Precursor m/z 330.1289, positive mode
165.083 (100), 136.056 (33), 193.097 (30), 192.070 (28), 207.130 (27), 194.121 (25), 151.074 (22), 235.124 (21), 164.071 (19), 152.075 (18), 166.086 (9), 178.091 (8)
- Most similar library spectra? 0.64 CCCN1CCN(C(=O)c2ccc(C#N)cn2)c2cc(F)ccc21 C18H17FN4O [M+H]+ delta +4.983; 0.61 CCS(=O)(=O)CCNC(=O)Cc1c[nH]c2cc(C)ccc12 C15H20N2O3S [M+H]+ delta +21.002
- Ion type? [M+H]+
- Neutral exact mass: 329.1209
- Possible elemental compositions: C14H18ClF2N5 (-0.8 ppm), C14H20FN3O3S (+2.1 ppm), C10H19N9S2 (+3.5 ppm), C14H20F5NS (-6.2 ppm); 52 CHNOPSFCl formulas within 10 ppm
- Which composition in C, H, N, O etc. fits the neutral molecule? C14H20FN3O3S
- Interpreted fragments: 207.130 C12H16FN2+; 165.083 C9H10FN2+; 136.056 C8H7FN+
- Deduced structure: CCCN1CCN(C(=O)CS(=O)(=O)NC)c2cc(F)ccc21
- Instrument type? Bruker timsTOF Pro 2
- Collision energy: 40 eV
- Collision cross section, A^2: 168.7
